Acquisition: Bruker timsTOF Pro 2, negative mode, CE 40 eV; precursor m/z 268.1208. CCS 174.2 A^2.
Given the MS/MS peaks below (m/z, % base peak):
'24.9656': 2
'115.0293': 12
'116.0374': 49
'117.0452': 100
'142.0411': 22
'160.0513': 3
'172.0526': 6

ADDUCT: [M-H]-
FRAGMENTS: 172.0526 C9H6N3O-, 142.0411 C8H4N3-, 117.0452 C7H5N2-, 116.0374 C7H4N2-, 115.0293 C7H3N2-
FORMULA: C14H15N5O
NAME: N-[(1,5-dimethyl-1H-pyrazol-4-yl)methyl]-1H-1,3-benzodiazole-5-carboxamide
SMILES: Cc1c(CNC(=O)c2ccc3[nH]cnc3c2)cnn1C
